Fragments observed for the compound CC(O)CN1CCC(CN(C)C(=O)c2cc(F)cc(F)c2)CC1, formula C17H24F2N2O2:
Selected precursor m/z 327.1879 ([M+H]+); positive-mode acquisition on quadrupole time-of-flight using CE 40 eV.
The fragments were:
70.0656; 4 "C4H8N+" / 98.0965; 32 "C6H12N+" / 109.0885; 7 "C7H11N+" / 110.0964; 5 "C7H12N+" / 113.0198; 5 "C6H3F2+" / 138.1280; 38 "C9H16N+" / 141.0149; 100 "C7H3F2O+" / 156.1385; 100 "C9H18NO+" / 184.0571; 5 "C9H8F2NO+" / 252.1195; 6 "C14H16F2NO+" / 309.1771; 15 "C17H23F2N2O+" / 327.1874; 8 "C17H25F2N2O2+"
